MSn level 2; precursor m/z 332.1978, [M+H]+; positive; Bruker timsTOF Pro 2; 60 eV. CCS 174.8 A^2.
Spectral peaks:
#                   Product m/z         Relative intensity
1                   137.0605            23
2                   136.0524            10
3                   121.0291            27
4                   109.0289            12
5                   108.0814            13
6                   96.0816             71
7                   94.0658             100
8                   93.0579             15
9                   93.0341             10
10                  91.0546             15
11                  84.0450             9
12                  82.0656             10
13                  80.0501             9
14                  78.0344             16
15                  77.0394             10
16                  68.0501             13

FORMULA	C18H25N3O3
SMILES	CCOc1ccccc1OCCN1CC(OC)CC1c1ncc[nH]1
